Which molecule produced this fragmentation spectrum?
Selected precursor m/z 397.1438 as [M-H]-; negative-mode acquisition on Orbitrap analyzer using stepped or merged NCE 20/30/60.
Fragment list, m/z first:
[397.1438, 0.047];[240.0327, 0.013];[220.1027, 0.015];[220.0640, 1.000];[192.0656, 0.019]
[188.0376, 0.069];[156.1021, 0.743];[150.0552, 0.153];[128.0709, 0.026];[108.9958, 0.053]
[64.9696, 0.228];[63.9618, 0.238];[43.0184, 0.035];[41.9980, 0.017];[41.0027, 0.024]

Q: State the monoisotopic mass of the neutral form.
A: 398.1512
Q: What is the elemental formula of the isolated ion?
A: C18H25N2O6S-
Q: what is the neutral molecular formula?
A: C18H26N2O6S
Q: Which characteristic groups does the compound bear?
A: ester; amide; methoxy; sulfonamide; benzene ring; piperidine
Q: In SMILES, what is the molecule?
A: CCOC(=O)C1CCN(S(=O)(=O)CCNC(=O)c2ccc(OC)cc2)CC1
